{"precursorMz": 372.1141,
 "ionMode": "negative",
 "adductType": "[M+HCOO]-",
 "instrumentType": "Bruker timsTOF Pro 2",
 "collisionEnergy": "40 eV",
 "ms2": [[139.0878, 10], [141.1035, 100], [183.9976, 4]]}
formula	C15H19ClFN3O2
fragments	183.9976 C8H4ClFNO-; 141.1035 C7H13N2O-; 139.0878 C7H11N2O-
smiles	CC(=O)NC1CCN(C(=O)NCc2ccc(F)c(Cl)c2)CC1
